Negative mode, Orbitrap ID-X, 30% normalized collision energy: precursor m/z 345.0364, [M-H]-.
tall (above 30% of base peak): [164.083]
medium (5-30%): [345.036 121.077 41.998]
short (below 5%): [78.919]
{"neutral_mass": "346.0429", "formula": "C15H15BrN4O", "fragments": "164.083 C8H10N3O-, 121.077 C7H9N2-, 41.998 CNO-", "diagnostic_ions": "78.919 = bromide, 41.998 = cyanate", "groups": "amide; benzene ring; pyrazole; aryl bromide", "smiles": "O=C(NN=Cc1ccc(Br)cc1)c1n[nH]c2c1CCCC2"}
